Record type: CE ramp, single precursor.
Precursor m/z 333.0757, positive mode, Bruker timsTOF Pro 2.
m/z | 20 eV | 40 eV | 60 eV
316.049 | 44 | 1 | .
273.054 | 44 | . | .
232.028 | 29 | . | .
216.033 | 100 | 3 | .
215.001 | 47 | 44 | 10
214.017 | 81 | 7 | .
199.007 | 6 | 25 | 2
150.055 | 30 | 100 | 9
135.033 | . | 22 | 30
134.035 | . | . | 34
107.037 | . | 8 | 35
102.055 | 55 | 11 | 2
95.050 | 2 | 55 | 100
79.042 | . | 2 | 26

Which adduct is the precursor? [M+H]+. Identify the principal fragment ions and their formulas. 316.049 C12H14NO7S+, 273.054 C10H13N2O5S+, 216.033 C8H10NO4S+, 214.017 C8H8NO4S+, 199.007 C8H7O4S+, 150.055 C8H8NO2+, 134.035 C8H6O2+, 107.037 C6H5NO+. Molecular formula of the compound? C12H16N2O7S. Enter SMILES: COC(=O)C(CO)NS(=O)(=O)c1ccc(OC)c(C(N)=O)c1.
